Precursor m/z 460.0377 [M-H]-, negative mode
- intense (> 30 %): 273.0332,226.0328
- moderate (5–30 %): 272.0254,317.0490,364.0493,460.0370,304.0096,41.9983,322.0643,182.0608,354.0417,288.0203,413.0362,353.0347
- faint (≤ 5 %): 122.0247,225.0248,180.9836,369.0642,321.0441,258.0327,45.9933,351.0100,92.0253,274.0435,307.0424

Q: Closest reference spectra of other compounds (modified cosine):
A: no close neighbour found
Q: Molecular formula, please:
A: C18H15N5O6S2
Q: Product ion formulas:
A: 413.0362 C18H13N4O4S2-, 41.9983 CNO-
Q: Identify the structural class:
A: Benzene and substituted derivatives / Benzenesulfonamides
Q: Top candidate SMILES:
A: COc1nccnc1NS(=O)(=O)c1ccc(NC(=O)C=Cc2ccc([N+](=O)[O-])s2)cc1
Q: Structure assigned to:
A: Necrosulfonamide
Q: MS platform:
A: Orbitrap ID-X
Q: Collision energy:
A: 30% (normalized)
